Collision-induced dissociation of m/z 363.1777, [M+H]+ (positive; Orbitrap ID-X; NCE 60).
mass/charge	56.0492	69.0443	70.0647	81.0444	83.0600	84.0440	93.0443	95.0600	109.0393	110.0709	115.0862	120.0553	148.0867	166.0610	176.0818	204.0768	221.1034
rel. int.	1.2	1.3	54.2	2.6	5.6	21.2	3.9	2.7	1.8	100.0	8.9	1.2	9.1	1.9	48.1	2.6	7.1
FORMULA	C16H22N6O4
PRECURSOR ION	C16H23N6O4+
FRAGMENTS	176.0818 C9H10N3O+; 110.0709 C5H8N3+; 70.0647 C4H8N+
RDBE	9
CLASS	Amino acids, peptides, and analogues
NP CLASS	Amino acids and Peptides; Small peptides; Tripeptides
NAME	protirelin
SMILES	NC(=O)C1CCCN1C(=O)C(Cc1cnc[nH]1)NC(=O)C1CCC(=O)N1
MAIN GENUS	Homo
